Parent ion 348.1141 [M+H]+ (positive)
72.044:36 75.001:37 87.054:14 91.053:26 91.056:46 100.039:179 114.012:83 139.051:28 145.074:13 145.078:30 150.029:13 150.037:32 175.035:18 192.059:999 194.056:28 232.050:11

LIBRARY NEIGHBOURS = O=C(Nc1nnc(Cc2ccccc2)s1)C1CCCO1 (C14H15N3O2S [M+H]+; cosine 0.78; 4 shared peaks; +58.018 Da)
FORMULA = C15H17N5O3S
FRAGMENTS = 192.059 C9H10N3S+; 114.012 C3H4N3S+; 100.039 C4H6NO2+
SMILES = CC(=O)NCC(=O)NCC(=O)Nc1nnc(Cc2ccccc2)s1
NAME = N-{[(5-benzyl-1,3,4-thiadiazol-2-yl)carbamoyl]methyl}-2-acetamidoacetamide
INSTRUMENT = Bruker timsTOF Pro 2
COLLISION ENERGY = 40 eV
CCS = 180.5
